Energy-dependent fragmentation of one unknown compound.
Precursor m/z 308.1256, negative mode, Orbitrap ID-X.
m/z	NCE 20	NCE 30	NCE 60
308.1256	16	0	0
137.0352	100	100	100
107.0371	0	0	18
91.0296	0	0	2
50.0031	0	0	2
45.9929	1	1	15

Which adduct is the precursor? [M-H]-
Top-ranked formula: C14H19N3O5
SMILES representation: C1(CO)CC(O)CN1CCC(=O)Nc1ccccc1[N+](=O)[O-]
